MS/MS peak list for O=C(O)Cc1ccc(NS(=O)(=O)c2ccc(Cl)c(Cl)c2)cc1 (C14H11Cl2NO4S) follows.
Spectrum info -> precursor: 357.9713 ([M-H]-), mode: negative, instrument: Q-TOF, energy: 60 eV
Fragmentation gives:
78.0357 15
92.0512 45 C6H6N-
106.0675 42 C7H8N-
144.9614 100 C6H3Cl2-
149.0487 15 C8H7NO2-
150.0558 13 C8H8NO2-
164.0517 6
208.9234 49 C6H3Cl2O2S-
